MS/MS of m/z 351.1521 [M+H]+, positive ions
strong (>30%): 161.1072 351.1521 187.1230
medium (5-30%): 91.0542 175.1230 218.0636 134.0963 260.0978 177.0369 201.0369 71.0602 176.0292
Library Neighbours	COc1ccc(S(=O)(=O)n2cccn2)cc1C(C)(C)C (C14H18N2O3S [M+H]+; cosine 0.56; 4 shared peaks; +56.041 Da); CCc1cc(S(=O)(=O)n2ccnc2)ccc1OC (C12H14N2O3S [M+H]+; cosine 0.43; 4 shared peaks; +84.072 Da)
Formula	C21H22N2OS
Diagnostic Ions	91.0542 = benzyl/tropylium
Smiles	Cc1ccc2scc(N3CCN(Cc4ccccc4)CC3)c(=O)c2c1
Instrument	Orbitrap ID-X
Collision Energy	NCE 30%
